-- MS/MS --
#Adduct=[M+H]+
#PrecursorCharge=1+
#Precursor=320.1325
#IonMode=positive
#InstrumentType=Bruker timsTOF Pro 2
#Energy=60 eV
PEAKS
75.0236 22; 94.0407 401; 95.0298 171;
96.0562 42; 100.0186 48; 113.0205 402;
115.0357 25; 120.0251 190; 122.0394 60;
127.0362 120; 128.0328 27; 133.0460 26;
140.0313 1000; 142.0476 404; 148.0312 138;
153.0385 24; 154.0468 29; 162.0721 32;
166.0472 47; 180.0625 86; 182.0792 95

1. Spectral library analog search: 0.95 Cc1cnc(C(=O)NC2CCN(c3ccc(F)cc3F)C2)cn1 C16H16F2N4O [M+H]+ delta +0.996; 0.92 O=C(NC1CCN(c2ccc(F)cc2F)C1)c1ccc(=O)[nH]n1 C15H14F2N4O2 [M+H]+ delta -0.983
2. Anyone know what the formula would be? C15H15F2N5O
3. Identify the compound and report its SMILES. Nc1nccnc1C(=O)NC1CCN(c2ccc(F)cc2F)C1
4. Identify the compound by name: 3-amino-N-[1-(2,4-difluorophenyl)pyrrolidin-3-yl]pyrazine-2-carboxamide
